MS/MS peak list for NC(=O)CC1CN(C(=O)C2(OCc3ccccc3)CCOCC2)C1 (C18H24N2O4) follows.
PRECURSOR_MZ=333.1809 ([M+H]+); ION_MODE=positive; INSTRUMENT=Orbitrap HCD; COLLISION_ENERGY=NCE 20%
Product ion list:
# mz  INTENSITY
225.1235  100
91.0541  91
333.1807  27
127.0865  13
98.0599  11
195.1128  11
115.0865  7
110.0600  6
116.0705  5
207.1129  5
285.1601  4
178.0864  4
150.0913  3
111.0439  3
223.1080  3
205.1338  3
